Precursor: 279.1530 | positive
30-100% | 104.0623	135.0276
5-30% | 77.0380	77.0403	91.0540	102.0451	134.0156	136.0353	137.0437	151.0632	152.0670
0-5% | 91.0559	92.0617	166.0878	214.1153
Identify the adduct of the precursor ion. [M+H]+. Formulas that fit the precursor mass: C15H22N2OS (+1.6 ppm), C12H23FN2O2S (-2.5 ppm), C8H19FN8S (+7.1 ppm), C17H20F2O (-9.0 ppm), C7H19ClN10 (-9.1 ppm); 18 CHNOPSFCl formulas within 10 ppm. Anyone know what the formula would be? C15H22N2OS. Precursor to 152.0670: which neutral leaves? C6H11N2O. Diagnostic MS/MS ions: 91.0540 = benzyl/tropylium, 77.0380 = phenyl. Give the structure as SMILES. CSc1ccc(C(C)NC(=O)NC2CCCC2)cc1. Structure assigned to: 3-cyclopentyl-1-{1-[4-(methylsulfanyl)phenyl]ethyl}urea. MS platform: Bruker timsTOF Pro 2. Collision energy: 60 eV. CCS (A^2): 168.4.
